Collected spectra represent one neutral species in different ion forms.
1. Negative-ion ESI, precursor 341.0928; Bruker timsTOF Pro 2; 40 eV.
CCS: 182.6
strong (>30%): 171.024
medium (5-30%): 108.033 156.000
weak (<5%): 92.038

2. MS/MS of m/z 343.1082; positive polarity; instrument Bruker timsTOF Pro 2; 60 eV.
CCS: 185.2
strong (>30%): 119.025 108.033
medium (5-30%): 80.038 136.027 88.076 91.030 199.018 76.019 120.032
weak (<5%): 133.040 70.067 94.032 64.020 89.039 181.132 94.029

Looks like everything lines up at 342.1001 from 341.0928 as [M-H]-, 342.1009 from 343.1082 as [M+H]+ neutral.
{"formula": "C13H18N4O5S", "fragments": "from the [M+H]+ precursor, 136.027 C6H4N2O2+, 119.025 C6H3N2O+, 108.033 C5H4N2O+, 88.076 C4H10NO+, 80.038 C4H4N2+", "smiles": "n1cc(NC(=O)NCC(=O)N2CCOCC2)ccc1S(C)(=O)=O"}
